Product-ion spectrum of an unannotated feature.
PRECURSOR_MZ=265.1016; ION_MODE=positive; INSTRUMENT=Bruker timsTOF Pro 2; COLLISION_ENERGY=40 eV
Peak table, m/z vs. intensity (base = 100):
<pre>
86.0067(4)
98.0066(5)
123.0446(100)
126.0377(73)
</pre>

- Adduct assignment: [M+H]+
- Neutral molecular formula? C13H16N2O2S
- Compound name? 2,4-dimethyl-N-[2-(1,3-thiazol-2-yl)propan-2-yl]furan-3-carboxamide
- Elucidated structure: Cc1coc(C)c1C(=O)NC(C)(C)c1nccs1
